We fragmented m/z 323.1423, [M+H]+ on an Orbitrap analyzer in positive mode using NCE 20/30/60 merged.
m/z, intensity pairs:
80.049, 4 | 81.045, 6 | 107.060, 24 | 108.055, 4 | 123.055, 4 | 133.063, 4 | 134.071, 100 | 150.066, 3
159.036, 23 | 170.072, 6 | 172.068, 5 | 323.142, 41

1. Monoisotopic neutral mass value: 322.1354
2. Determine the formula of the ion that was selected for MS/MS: C14H17F2N6O+
3. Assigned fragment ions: 172.068 C7H8F2N3+, 170.072 C7H9FN3O+, 159.036 C6H5F2N2O+, 134.071 C7H8N3+, 123.055 C6H7N2O+, 108.055 C5H6N3+, 107.060 C6H7N2+, 81.045 C4H5N2+
4. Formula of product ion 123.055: C6H7N2O+
5. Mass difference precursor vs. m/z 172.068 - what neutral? C7H9N3O
6. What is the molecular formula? C14H16F2N6O
7. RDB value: 9
8. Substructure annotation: amide, pyrazole
9. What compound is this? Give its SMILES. CN(C(=O)c1cn(C)nc1C(F)F)C1CN(c2cnccn2)C1
